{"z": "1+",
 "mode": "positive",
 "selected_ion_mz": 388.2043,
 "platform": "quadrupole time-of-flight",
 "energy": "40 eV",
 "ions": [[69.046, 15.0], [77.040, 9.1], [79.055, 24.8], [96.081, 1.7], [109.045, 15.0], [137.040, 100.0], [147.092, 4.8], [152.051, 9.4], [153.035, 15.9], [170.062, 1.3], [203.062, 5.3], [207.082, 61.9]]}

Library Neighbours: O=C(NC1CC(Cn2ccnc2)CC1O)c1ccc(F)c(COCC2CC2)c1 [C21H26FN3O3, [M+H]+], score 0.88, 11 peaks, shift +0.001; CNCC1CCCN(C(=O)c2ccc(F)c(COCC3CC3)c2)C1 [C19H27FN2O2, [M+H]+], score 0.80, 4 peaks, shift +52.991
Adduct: [M+H]+
Candidate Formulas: C12H29N5O9 (+1.3 ppm), C21H26FN3O3 (+3.1 ppm), C17H30F4NO2P (+5.2 ppm), C17H29N3O7 (-9.1 ppm); 70 CHNOPSFCl formulas within 10 ppm
Formula: C21H26FN3O3
Smiles: C(=O)(NC1CC(Cn2cccn2)CC1O)c1ccc(F)c(COCC2CC2)c1
